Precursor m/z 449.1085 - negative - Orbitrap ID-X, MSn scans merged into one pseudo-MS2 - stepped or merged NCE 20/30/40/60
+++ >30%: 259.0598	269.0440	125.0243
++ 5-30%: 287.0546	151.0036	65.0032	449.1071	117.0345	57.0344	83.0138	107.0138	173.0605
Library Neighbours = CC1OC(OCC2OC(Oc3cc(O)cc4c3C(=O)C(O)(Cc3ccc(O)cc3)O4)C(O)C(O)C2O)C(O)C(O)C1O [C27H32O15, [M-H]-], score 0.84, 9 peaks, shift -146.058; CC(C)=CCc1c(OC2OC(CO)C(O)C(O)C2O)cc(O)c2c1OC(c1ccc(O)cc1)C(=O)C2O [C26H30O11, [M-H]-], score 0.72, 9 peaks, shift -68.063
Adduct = [M-H]-
Candidate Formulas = C12H28Cl2N8O2S2 (+0.9 ppm), C21H22O11 (-1.0 ppm), C15H27ClO13 (+3.9 ppm), C19H21F3O9 (+4.5 ppm); 165 CHNOPSFCl formulas within 5 ppm
Formula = C21H22O11
Neutral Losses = C6H10O5 (an anhydrohexose) to 287.0546; C6H12O6 (a hexose) to 269.0440
Class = Flavonoid glycosides
Np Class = Shikimates and Phenylpropanoids / Flavonoids
Smiles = O=C1c2c(OC3OC(CO)C(O)C(O)C3O)cc(O)cc2OC1(O)Cc1ccc(O)cc1
Name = Hovetrichoside C
